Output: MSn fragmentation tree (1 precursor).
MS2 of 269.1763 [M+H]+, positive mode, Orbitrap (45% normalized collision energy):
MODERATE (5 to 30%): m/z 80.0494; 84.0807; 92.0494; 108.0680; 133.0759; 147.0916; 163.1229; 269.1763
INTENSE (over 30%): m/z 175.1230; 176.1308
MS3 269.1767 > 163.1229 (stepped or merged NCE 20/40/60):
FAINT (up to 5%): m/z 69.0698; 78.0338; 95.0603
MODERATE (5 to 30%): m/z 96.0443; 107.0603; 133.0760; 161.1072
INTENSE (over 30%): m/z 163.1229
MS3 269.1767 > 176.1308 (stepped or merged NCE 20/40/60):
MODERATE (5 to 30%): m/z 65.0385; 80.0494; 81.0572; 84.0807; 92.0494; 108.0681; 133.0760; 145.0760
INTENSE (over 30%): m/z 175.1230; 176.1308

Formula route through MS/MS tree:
C16H21N4+ -(C6H6N2)-> C10H15N2+
C16H21N4+ -(C5H5N2)-> C11H16N2+
Candidate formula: C16H20N4. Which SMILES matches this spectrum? c1c(CNc2ccccn2)ccnc1N1CCCCC1.
